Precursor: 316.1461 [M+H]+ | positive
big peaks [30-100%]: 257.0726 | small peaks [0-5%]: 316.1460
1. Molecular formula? C17H18FN3O2
2. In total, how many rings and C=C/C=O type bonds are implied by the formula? 10
3. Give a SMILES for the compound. Cc1ccc(NC(=O)c2cncc(F)c2)cc1C(=O)NC(C)C
4. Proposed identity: 5-fluoro-N-{4-methyl-3-[(propan-2-yl)carbamoyl]phenyl}pyridine-3-carboxamide
5. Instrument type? Bruker timsTOF Pro 2
6. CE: 20 eV
7. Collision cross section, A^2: 180.7
